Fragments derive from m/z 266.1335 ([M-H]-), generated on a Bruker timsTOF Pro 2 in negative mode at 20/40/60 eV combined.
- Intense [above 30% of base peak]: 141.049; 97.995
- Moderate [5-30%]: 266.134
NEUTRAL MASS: 267.1405
FORMULA: C13H21N3OS
SMILES: CC(C)c1cnc(NC(=O)NC2(C)CCCC2)s1
